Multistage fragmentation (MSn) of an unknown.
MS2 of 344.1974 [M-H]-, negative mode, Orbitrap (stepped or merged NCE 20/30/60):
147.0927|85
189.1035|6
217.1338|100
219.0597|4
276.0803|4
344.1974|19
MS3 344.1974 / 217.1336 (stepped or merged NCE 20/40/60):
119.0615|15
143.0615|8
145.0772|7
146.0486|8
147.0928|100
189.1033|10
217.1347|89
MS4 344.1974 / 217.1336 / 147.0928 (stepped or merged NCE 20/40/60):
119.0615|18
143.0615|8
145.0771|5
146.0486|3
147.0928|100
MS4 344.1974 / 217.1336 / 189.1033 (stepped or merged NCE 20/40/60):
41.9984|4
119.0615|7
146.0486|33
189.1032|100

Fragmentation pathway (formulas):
C19H26N3O3-, minus C6H9NO2 gives C13H17N2O-, minus C4H6O gives C9H11N2-
C19H26N3O3-, minus C6H9NO2 gives C13H17N2O-, minus C2H4 gives C11H13N2O-
1. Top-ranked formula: C19H27N3O3
2. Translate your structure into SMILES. C1COC(CNC(=O)Nc2ccc3c(c2)N(C(=O)C(C)C)CCC3)C1
